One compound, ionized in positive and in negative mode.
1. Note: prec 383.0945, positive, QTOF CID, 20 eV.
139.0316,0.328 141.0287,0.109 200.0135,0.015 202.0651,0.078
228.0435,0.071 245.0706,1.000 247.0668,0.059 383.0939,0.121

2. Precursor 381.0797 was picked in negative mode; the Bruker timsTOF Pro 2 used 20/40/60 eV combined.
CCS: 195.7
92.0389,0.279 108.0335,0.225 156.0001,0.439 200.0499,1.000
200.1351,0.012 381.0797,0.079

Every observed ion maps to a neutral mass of 382.0872 from 383.0945 as [M+H]+, 382.0870 from 381.0797 as [M-H]-.
Formula: C16H19ClN4O3S
Fragments: from the [M+H]+ precursor, 228.0435 C8H10N3O3S+, 139.0316 C8H8Cl+
Smiles: CC(NC(=O)Nc1ccc(S(=O)(=O)N(C)C)cn1)c1cccc(Cl)c1
